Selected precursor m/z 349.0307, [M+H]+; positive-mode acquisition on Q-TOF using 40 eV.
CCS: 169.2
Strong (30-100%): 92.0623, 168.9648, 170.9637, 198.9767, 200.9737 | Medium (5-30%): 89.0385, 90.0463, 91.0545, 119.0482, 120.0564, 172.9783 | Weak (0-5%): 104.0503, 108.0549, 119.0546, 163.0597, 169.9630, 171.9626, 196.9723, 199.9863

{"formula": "C14H13BrN4O2", "groups": "methoxy; benzene ring; pyrazole; pyrimidine; aryl bromide", "smiles": "COc1ccc(Br)cc1Cn1cnc2c(cnn2C)c1=O"}
